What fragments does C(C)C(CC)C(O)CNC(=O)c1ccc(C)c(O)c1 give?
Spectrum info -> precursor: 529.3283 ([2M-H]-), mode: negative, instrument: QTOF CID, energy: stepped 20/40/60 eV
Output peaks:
<peaks>
(107.0501,3)
(164.0719,9)
(264.1607,100)
</peaks>
